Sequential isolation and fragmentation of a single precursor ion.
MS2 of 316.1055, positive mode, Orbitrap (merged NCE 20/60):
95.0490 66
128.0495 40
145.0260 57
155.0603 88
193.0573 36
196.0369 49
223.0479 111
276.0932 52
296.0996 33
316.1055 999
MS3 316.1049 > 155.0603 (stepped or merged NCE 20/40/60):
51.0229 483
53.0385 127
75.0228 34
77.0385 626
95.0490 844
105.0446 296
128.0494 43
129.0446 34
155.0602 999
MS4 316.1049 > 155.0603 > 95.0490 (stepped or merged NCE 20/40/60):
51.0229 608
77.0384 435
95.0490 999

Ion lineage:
C17H13F3N3+ -(C7H6F3N)-> C10H7N2+
Anyone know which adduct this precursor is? [M+H]+. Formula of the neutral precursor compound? C17H12F3N3. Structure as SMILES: FC(F)(F)c1cccc(Nc2ccc(-c3ccccc3)nn2)c1. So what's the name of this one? N-(6-phenyl-3-pyridazinyl)-N-[3-(trifluoromethyl)phenyl]amine.
